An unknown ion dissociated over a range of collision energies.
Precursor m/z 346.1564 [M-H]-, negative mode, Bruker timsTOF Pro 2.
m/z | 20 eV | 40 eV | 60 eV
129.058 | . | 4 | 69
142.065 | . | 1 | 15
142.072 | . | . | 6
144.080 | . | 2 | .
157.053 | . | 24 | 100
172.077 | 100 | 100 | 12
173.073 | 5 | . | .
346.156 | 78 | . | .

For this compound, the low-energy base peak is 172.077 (C11H10NO-) and the high-energy base peak is 157.053 (C10H7NO-).
Question: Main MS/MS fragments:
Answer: 172.077 C11H10NO-; 157.053 C10H7NO-; 142.065 C10H8N-; 129.058 C9H7N-
Question: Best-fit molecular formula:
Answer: C21H21N3O2
Question: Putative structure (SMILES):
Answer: Cc1c(C(=O)NCC2CC2c2cccnc2)c2ccccc2n(C)c1=O
Question: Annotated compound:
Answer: 1,3-dimethyl-2-oxo-N-{[(1R,2R)-2-(pyridin-3-yl)cyclopropyl]methyl}-1,2-dihydroquinoline-4-carboxamide
